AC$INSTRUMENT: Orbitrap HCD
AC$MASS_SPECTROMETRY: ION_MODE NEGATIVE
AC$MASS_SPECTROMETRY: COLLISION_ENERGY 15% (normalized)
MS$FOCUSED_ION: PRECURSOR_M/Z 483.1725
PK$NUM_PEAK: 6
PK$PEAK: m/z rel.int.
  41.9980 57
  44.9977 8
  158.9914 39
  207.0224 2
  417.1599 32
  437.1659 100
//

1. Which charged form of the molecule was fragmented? [M+HCOO]-
2. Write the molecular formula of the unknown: C20H27FN4O4S
3. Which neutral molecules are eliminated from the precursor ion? CH2O2 (formic acid from the adduct) to 437.1659
4. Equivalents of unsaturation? 9
5. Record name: 3-[2-(4-FLUOROBENZENESULFONYL)ETHYL]-N-[3-(3-METHYLPIPERIDIN-1-YL)PROPYL]-1,2,4-OXADIAZOLE-5-CARBOXAMIDE
6. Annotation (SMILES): CC1CCCN(CCCNC(=O)c2nc(CCS(=O)(=O)c3ccc(F)cc3)no2)C1
